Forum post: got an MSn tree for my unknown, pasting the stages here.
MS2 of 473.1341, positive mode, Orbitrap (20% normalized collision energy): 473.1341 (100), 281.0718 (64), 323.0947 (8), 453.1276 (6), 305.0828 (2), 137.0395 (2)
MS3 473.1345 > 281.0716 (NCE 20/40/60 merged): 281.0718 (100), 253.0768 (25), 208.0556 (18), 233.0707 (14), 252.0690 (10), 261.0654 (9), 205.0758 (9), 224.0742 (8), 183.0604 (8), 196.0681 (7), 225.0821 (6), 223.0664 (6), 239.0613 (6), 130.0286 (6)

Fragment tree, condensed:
C22H17F4N6O2+ -(C6H7F3N4)-> C16H10FN2O2+
adduct: [M+H]+
formula: C22H16F4N6O2
smiles: n12nc(C(F)(F)F)nc1CN(C(=O)c1cc(Cc3n[nH]c(=O)c4ccccc34)ccc1F)CC2
name: Fluzoparib
